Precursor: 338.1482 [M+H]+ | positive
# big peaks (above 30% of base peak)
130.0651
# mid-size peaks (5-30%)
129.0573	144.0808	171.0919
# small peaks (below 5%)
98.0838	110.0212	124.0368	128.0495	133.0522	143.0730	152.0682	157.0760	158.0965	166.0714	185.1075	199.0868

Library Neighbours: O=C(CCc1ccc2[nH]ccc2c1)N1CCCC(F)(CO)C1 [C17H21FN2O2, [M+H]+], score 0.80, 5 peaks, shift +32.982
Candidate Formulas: C17H18F3N3O (+2.2 ppm), C11H23N5O5S (-3.2 ppm), C16H23ClF3NO (-3.3 ppm), C16H29Cl2NS (+3.4 ppm), C11H20FN5O6 (+3.4 ppm); 24 CHNOPSFCl formulas within 5 ppm
Formula: C17H18F3N3O
Smiles: CC1CN(C(=O)c2ccnc3ccccc23)CCN1CC(F)(F)F
Instrument: Orbitrap ID-X
Collision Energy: 60% (normalized)
